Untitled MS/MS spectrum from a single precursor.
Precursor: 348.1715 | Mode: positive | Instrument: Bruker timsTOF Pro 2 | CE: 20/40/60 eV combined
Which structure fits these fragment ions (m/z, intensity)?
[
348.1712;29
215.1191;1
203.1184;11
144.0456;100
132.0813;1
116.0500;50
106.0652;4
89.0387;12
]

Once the [M+H]+ adduct is accounted for, M = 348.1715 - 1.0073 = 347.1642 Da.
Within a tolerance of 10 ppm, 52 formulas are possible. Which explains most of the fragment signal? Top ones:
C18H22FN3O3 -0.9 ppm, 100%
C21H21N3O2 +2.4 ppm, 100%
C11H19F2N9O2 +3.6 ppm, 100%
C16H22ClN7 +4.9 ppm, 100%
C14H18FN9O +6.9 ppm, 100%
Product-ion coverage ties C21H21N3O2 with C16H22ClN7; formula assigned as C21H21N3O2 (+2.4 ppm, RDBE 13).
Interpretation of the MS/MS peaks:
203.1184 C12H15N2O+, loss of C9H7NO
144.0456 C9H6NO+, loss of C12H16N2O
116.0500 C8H6N+, loss of C13H16N2O2
106.0652 C7H8N+, loss of C14H14N2O2
89.0387 C7H5+, loss of C14H17N3O2
Pieces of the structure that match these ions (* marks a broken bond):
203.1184 *N(CC)C1CCN(c2ccccc2)C1=O
144.0456 *C(=O)c1cccc(CC#N)c1
116.0500 *c1cccc(CC#N)c1
106.0652 *CN(*)c1ccccc1
Answer: C21H21N3O2, CCN(C(=O)c1cccc(CC#N)c1)C1CCN(c2ccccc2)C1=O
